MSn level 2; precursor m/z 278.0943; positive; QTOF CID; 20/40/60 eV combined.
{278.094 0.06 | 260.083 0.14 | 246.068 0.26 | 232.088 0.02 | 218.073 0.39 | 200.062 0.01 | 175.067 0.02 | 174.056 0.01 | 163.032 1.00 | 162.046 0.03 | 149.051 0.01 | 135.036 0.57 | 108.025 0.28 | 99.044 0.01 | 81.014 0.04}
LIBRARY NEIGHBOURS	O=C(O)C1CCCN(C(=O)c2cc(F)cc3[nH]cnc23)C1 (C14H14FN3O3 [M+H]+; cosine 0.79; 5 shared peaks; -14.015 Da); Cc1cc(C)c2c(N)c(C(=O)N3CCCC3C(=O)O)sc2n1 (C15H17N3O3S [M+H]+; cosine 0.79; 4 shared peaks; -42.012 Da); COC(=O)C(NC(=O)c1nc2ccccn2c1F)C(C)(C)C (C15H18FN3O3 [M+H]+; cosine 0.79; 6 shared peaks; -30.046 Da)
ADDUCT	[M+H]+
NEUTRAL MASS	277.0863
FORMULA	C13H12FN3O3
FRAGMENTS	260.083 C13H11FN3O2+; 246.068 C12H9FN3O2+; 218.073 C11H9FN3O+; 163.032 C8H4FN2O+; 135.036 C7H4FN2+
NEUTRAL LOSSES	H2O (water) to 260.083; CH4O (methanol) to 246.068
SMILES	COC(=O)C1(NC(=O)c2cc(F)cc3[nH]cnc23)CC1
